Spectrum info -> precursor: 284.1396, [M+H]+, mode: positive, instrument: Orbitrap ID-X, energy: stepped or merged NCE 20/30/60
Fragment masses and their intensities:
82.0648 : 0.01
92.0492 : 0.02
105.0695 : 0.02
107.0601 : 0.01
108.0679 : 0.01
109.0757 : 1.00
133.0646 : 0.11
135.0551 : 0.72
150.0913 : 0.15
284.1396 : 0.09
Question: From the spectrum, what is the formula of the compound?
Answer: C16H17N3O2
Question: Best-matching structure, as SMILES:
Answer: Cc1cnccc1NC(=O)NC1c2ccccc2CC1O
